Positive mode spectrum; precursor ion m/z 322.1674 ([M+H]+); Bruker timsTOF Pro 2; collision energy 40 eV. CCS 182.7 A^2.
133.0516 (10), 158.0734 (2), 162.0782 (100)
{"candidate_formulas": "C15H20FN5O2 (+0.1 ppm), C18H19N5O (+3.6 ppm), C10H20F5N5O (+4.1 ppm); 24 CHNOPSFCl formulas within 10 ppm", "formula": "C18H19N5O", "precursor_ion": "C18H20N5O+", "groups": "methoxy; benzene ring; pyrazole; pyrimidine", "smiles": "COc1cccc(C2=CCN(c3ncnc4c3cnn4C)CC2)c1"}
